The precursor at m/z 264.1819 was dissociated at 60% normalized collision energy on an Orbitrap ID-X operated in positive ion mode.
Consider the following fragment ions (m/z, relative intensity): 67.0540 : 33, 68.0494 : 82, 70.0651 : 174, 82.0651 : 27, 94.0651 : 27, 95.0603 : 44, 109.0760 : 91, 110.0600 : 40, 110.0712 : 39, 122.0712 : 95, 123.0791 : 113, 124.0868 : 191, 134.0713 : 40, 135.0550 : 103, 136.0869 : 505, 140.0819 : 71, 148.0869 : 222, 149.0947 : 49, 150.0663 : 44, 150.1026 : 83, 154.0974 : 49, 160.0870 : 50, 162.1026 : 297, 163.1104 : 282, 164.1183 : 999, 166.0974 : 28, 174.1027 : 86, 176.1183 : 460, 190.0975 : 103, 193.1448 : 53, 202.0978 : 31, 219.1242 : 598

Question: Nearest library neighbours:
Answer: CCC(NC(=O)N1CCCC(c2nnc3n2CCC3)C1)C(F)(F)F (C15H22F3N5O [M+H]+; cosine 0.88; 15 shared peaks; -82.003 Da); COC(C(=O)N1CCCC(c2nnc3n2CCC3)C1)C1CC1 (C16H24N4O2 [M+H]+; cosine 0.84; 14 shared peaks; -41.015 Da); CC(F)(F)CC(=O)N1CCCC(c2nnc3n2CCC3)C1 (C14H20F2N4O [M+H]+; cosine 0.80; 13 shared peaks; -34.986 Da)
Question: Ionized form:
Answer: [M+H]+
Question: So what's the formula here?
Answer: C13H21N5O
Question: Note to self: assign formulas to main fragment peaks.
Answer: 219.1242 C11H15N4O+; 176.1183 C10H14N3+; 164.1183 C9H14N3+; 163.1104 C9H13N3+; 162.1026 C9H12N3+; 148.0869 C8H10N3+; 136.0869 C7H10N3+; 124.0868 C6H10N3+
Question: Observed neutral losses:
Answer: C2H7N (dimethylamine or ethylamine) to 219.1242
Question: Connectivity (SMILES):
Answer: CCNC(=O)N1CCCC(c2nnc3n2CCC3)C1
